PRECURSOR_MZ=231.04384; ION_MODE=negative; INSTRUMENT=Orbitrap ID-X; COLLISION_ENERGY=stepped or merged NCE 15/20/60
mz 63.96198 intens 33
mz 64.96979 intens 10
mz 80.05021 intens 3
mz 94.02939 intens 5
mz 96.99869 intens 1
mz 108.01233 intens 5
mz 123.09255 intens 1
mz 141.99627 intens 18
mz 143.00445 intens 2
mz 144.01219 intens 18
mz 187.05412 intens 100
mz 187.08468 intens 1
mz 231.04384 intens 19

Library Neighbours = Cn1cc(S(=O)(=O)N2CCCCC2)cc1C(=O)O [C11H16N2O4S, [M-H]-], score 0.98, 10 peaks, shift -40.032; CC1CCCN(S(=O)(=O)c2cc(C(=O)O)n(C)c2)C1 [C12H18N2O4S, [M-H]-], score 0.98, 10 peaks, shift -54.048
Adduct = [M-H]-
Formula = C8H12N2O4S
Fragments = 187.05412 C7H11N2O2S-, 144.01219 C5H6NO2S-, 63.96198 O2S-
Smiles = CN(C)S(=O)(=O)c1cc(C(=O)O)n(C)c1
Name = 4-(dimethylsulfamoyl)-1-methyl-1H-pyrrole-2-carboxylic acid
